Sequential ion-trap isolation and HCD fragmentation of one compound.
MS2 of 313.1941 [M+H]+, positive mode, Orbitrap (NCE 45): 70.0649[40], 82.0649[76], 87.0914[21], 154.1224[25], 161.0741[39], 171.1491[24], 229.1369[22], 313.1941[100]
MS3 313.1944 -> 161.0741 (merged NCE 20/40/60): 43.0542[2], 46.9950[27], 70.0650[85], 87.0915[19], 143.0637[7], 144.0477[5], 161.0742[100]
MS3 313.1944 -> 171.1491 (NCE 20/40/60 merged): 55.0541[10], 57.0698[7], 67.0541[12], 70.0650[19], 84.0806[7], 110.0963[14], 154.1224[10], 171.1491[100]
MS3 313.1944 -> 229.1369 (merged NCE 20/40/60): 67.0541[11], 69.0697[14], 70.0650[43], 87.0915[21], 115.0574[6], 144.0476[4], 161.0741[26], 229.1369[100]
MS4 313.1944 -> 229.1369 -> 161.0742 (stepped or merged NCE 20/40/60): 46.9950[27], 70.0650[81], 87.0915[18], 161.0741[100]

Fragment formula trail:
C16H29N2O2S+ -(C10H16O)-> C6H13N2OS+
C16H29N2O2S+ -(C7H10OS)-> C9H19N2O+
C16H29N2O2S+ -(C5H8O)-> C11H21N2OS+ -(C5H8)-> C6H13N2OS+
1. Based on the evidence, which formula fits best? C16H28N2O2S
2. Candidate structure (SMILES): O=C(CSC1CCCC1)NC1CCN(C2CCOCC2)C1
